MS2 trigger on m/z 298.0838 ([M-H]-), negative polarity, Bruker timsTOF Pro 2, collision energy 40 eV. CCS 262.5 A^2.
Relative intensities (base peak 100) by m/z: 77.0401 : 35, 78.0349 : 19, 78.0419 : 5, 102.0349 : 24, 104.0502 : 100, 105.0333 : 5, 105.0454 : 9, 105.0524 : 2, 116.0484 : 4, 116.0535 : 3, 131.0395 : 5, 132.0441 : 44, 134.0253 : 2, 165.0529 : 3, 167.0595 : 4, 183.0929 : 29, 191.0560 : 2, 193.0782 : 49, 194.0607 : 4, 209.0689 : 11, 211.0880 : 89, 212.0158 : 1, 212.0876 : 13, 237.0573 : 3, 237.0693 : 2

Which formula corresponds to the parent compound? C15H13N3O4
Precursor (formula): C15H12N3O4-
Putative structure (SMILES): NC(=O)C(NC(=O)c1ccnc(C(=O)O)c1)c1ccccc1
Best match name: 4-{[carbamoyl(phenyl)methyl]carbamoyl}pyridine-2-carboxylic acid
